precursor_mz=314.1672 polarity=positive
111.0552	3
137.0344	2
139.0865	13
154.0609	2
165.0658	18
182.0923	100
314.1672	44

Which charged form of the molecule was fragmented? [M+H]+
Assigned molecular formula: C15H21F2N3O2
Can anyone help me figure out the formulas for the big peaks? 182.0923 C8H12N3O2+; 165.0658 C8H9N2O2+; 139.0865 C7H11N2O+
Q: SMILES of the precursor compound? CCOc1cccc(NC(=O)NC2(C)CCC(F)(F)CC2)n1
Instrument: Orbitrap ID-X
Energy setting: NCE 20%
